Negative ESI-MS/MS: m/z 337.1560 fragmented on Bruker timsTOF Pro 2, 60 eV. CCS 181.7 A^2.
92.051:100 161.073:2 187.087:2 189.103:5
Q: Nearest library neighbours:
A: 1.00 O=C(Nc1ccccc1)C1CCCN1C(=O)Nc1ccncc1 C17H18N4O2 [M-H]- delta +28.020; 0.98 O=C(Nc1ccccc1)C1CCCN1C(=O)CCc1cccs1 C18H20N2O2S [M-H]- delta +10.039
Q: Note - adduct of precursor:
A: [M-H]-
Q: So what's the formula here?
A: C20H22N2O3
Q: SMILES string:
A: COc1cccc(CC(=O)N2CCCC2C(=O)Nc2ccccc2)c1
Q: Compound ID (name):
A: 1-[2-(3-methoxyphenyl)acetyl]-N-phenylpyrrolidine-2-carboxamide
